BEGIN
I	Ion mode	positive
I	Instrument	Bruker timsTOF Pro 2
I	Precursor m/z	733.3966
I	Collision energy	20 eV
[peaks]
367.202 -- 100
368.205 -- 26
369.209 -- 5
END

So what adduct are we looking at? [2M+H]+
Exact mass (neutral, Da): 366.1943
Assigned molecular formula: C22H26N2O3
Main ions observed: 367.202 C22H27N2O3+
Unsaturation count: 11
